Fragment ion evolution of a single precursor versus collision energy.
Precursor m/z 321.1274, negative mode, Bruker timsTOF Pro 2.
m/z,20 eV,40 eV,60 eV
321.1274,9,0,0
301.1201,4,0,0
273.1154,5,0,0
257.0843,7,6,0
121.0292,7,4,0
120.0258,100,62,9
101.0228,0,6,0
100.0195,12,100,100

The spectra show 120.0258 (C7H3FN-) as the strongest signal at low energy, with 100.0195 (C7H2N-) taking its place at high energy.
1. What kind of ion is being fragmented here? [M-H]-
2. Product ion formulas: 120.0258 C7H3FN-, 100.0195 C7H2N-
3. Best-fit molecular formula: C17H15FN6
4. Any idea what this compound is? 4-fluoro-3-({[4-methyl-3-(5-methyl-1H-1,2,3,4-tetrazol-1-yl)phenyl]amino}methyl)benzonitrile
5. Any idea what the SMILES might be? N#Cc1ccc(F)c(CNc2ccc(C)c(-n3nnnc3C)c2)c1
